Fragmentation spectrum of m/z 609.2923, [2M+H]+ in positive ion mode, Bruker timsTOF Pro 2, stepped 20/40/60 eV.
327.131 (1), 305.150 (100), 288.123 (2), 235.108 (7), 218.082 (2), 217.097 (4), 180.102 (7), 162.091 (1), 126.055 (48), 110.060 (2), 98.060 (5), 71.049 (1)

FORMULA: C16H20N2O4
SMILES: O=C(Nc1ccccc1OC1CCOC1)C1CCNC(=O)C1
